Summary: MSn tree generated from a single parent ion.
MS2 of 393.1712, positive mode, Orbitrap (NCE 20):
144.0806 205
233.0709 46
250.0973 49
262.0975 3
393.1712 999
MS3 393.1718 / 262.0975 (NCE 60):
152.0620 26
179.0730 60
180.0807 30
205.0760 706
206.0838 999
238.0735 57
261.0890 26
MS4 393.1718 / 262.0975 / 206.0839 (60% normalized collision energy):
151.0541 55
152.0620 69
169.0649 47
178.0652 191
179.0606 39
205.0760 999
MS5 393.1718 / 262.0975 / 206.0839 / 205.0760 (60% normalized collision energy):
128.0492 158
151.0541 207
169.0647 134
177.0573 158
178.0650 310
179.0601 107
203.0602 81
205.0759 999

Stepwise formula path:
C25H21N4O+, minus C9H9N gives C16H12N3O+, minus C2H2NO gives C14H10N2+, minus H gives C14H9N2+
Adduct: [M+H]+
Formula: C25H20N4O
Smiles: O=C(NCCc1c[nH]c2ccccc12)c1cc(-c2cccnc2)nc2ccccc12
